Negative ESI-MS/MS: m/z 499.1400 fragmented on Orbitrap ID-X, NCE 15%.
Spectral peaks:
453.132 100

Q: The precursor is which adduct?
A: [M+HCOO]-
Q: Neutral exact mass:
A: 454.1416
Q: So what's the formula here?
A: C28H22O6
Q: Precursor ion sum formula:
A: C29H23O8-
Q: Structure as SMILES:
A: C(=Cc1cc(O)cc2c1C(c1cc(O)cc(O)c1)C(c1ccc(O)cc1)O2)c1ccc(O)cc1
Q: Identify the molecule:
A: Epsilon-viniferin
Q: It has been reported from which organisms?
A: Vitis vinifera, Gnetum parvifolium, among others
